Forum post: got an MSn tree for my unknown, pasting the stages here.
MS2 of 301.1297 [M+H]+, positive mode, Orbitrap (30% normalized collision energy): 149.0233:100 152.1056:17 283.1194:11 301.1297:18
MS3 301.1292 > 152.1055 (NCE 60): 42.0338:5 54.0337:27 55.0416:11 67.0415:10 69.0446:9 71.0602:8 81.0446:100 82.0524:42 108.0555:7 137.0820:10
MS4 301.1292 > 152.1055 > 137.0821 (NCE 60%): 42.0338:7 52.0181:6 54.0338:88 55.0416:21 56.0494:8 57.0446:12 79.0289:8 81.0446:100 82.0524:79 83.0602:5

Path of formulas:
C15H17N4O3+ -(C8H5O3)-> C7H12N4+ -(CH3)-> C6H9N4+
Formula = C15H16N4O3
Smiles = O1COc2cc(C(=O)NCc3ccnc(N(C)C)n3)ccc21
